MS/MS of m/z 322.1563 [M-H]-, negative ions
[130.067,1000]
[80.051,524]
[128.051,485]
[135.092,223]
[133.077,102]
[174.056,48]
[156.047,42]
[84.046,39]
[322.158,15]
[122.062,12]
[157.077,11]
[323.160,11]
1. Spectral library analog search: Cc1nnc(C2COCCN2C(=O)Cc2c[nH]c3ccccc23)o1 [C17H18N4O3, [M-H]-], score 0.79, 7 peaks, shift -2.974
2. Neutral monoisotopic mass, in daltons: 323.1634
3. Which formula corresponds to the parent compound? C19H21N3O2
4. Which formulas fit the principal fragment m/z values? 135.092 C8H11N2-; 133.077 C8H9N2-; 130.067 C9H8N-; 128.051 C9H6N-; 80.051 C5H6N-
5. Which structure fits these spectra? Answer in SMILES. Cn1cccc1C1COCCN1C(=O)Cc1c[nH]c2ccccc12
6. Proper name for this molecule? 2-(1H-indol-3-yl)-1-[3-(1-methyl-1H-pyrrol-2-yl)morpholin-4-yl]ethan-1-one
7. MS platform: Bruker timsTOF Pro 2
8. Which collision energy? 40 eV
9. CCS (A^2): 175.6
